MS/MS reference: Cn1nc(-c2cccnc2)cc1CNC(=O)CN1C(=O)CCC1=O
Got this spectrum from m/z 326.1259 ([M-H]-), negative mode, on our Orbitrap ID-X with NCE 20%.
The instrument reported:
strong (>30%): 326.126 [C16H16N5O3-]
medium (5-30%): 98.024 [C4H4NO2-] 158.072 [C9H8N3-]
weak (<5%): 112.040 [C5H6NO2-]
